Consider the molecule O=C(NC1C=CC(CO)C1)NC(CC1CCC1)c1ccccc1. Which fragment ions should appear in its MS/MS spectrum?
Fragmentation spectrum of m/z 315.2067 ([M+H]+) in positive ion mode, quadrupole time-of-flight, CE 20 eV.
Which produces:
79.0556=0.06
81.0710=0.03
91.0555=0.10
114.0923=0.02
117.0709=0.03
159.1176=0.14
219.1498=1.00
